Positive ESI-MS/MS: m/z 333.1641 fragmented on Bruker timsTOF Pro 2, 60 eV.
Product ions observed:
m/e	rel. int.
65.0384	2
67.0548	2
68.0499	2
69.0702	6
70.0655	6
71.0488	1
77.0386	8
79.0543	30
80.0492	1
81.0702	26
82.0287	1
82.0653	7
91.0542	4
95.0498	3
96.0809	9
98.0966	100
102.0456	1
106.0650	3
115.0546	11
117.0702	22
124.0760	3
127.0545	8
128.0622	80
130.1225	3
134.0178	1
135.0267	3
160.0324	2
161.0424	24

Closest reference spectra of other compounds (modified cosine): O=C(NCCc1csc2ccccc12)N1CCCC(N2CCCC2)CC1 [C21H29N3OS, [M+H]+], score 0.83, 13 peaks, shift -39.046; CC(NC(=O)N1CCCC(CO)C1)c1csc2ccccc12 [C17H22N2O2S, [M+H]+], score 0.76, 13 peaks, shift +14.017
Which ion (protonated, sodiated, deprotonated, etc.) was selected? [M+H]+
exact_mass_neutral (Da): 332.1558
Possible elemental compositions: C14H27ClF2O4 (+0.7 ppm), C18H24N2O2S (+2.9 ppm), C12H26F2N2O4S (-3.9 ppm), C19H25O3P (+8.1 ppm), C15H20N6O3 (-8.6 ppm); 51 CHNOPSFCl formulas within 10 ppm
Which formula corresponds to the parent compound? C18H24N2O2S
Which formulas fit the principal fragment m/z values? 161.0424 C10H9S+, 98.0966 C6H12N+, 96.0809 C6H10N+, 81.0702 C6H9+, 79.0543 C6H7+
What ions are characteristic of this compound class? 77.0386 = phenyl
Please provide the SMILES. C1CC(COC)CCN1C(=O)NCCc1csc2ccccc12
